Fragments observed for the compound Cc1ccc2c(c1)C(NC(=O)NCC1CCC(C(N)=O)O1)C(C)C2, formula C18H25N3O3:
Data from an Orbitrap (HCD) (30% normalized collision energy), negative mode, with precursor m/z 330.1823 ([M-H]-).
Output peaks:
**big peaks (over 30%)** 143.0820 [C6H11N2O2-]
**mid-size peaks (5 to 30%)** 41.9980 [CNO-],126.0554 [C6H8NO2-]
**small peaks (up to 5%)** 125.0718 [C6H9N2O-]
